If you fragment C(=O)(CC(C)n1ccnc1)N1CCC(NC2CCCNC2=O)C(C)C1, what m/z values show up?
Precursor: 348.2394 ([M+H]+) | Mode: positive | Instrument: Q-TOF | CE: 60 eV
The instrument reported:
#1 69.071: 3
#2 70.067: 10
#3 79.055: 5
#4 81.071: 9
#5 96.082: 16
#6 98.098: 100
#7 99.093: 3
#8 113.072: 4
#9 115.088: 3
#10 124.077: 4
#11 167.118: 3
Ion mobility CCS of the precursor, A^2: 178.6
